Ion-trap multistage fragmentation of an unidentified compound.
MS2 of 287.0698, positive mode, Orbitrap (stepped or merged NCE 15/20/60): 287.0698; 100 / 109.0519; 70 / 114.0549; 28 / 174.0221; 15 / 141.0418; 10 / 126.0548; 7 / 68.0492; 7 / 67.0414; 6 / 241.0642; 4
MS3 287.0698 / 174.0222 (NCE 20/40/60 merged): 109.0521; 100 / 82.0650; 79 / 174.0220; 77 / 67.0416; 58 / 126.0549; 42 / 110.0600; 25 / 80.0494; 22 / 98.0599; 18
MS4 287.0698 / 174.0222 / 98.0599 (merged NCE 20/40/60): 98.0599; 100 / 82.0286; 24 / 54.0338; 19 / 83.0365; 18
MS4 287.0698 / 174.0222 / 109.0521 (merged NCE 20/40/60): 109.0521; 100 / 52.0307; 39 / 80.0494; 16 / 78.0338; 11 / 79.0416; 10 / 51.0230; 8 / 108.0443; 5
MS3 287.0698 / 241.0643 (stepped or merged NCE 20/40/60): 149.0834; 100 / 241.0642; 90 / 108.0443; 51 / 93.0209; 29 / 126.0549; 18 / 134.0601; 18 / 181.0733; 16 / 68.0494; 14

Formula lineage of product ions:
C11H15N2O5S+, minus C5H7NO2 gives C6H8NO3S+, minus CO2S gives C5H8NO+
C11H15N2O5S+, minus C5H7NO2 gives C6H8NO3S+, minus HO2S gives C6H7NO+
C11H15N2O5S+, minus CH2O2 gives C10H13N2O3S+
1. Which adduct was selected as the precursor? [M+H]+
2. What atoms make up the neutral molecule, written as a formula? C11H14N2O5S
3. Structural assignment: C=CCN(CC(=O)O)S(=O)(=O)c1cncc(OC)c1
